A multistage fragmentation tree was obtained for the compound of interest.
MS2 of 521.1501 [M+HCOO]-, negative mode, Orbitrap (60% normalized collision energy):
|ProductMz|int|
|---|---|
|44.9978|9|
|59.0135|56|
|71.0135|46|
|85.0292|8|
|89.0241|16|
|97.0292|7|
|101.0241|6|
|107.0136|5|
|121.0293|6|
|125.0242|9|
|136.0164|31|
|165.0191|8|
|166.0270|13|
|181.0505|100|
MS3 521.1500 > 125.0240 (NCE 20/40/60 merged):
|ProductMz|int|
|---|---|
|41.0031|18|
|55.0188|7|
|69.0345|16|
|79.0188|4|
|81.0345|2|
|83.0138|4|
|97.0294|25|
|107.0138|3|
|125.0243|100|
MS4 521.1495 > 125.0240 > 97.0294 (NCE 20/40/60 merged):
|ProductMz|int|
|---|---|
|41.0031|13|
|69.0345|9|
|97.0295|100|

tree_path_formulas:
C21H29O15- -(C15H24O12)-> C6H5O3- -(CO)-> C5H5O2-
{"formula": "C20H28O13", "class": "Carbohydrates and carbohydrate conjugates", "smiles": "COC(=O)c1ccc(OC)cc1OC1OC(COC2OCC(O)C(O)C2O)C(O)C(O)C1O", "name": "Primeverin"}
